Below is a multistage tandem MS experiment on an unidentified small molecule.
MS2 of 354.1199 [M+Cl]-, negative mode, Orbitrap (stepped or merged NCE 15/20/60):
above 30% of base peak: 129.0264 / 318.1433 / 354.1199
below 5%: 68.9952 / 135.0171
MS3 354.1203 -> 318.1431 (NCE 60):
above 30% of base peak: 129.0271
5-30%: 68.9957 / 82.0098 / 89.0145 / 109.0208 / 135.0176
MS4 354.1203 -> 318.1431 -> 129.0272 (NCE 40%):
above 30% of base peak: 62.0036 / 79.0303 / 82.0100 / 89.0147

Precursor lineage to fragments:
C14H20ClF3N3O2- -(ClH)-> C14H19F3N3O2- -(C9H16FNO2)-> C5H3F2N2-
Question: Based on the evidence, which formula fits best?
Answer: C14H20F3N3O2
Question: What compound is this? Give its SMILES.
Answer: CC1(C)CC(NC(=O)Cn2ccc(C(F)(F)F)n2)C(C)(C)O1
